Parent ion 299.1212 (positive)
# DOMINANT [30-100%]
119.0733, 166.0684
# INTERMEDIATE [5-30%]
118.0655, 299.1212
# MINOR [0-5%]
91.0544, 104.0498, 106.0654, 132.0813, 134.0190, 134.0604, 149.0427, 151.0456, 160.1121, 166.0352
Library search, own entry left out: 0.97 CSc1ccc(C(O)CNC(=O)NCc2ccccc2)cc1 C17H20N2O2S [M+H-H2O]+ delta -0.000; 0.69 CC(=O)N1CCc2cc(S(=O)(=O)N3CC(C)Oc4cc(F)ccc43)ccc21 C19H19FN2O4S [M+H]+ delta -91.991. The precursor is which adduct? [M+H-H2O]+. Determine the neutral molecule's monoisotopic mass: 316.1245. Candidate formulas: C17H20N2O2S (-0.2 ppm), C14H24ClF3S (+1.8 ppm), C13H23ClF2O4 (-2.5 ppm), C12H20F4N2OS (+3.9 ppm); 25 CHNOPSFCl formulas within 5 ppm. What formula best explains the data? C17H20N2O2S. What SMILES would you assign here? CSc1ccc(C(O)CNC(=O)Nc2ccccc2C)cc1. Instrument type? Orbitrap ID-X. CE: NCE 15/20/60 merged.
